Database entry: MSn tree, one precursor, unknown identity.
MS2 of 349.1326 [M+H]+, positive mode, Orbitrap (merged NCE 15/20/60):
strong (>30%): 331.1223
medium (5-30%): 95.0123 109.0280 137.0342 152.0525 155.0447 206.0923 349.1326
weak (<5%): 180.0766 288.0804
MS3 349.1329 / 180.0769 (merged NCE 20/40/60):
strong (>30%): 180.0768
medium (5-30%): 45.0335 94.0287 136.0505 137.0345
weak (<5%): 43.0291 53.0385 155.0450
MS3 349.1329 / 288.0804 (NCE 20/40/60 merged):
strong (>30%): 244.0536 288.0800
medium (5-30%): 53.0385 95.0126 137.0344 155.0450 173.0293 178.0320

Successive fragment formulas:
C16H21N4O3S+, minus C8H11NOS gives C8H10N3O2+
C16H21N4O3S+, minus C2H7NO gives C14H14N3O2S+
Q: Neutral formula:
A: C16H20N4O3S
Q: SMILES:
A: Cn1nc(C(=O)N2CCN(CC(O)c3cccs3)CC2)ccc1=O
